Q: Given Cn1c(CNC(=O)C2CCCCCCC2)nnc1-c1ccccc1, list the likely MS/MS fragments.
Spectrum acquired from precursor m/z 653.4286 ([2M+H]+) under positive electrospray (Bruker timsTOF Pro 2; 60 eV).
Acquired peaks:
INTENSE [above 30% of base peak]: 189.114 [C10H13N4+]; 327.219 [C19H27N4O+]
MODERATE [5-30%]: 172.087 [C10H10N3+]
FAINT [below 5%]: 160.088 [C9H10N3+]
Ion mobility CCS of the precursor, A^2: 261.9
